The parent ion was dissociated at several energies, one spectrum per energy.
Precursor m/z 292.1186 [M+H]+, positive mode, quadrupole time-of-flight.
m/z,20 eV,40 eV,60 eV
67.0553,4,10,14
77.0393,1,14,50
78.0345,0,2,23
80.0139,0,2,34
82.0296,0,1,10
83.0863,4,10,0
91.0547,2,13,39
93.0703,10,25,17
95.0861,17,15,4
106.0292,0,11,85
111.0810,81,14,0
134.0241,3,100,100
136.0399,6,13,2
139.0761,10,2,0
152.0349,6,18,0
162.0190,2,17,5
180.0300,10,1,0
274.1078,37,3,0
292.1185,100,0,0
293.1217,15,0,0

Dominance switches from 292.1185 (C15H18NO5+) to 134.0241 (C7H4NO2+) across the collision energy range.
{"formula": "C15H17NO5", "name": "2-hydroxy-5-{2-methyl-7-oxabicyclo[2.2.1]heptane-2-amido}benzoic acid", "smiles": "C(=O)(O)c1cc(NC(=O)C2(C)CC3CCC2O3)ccc1O"}
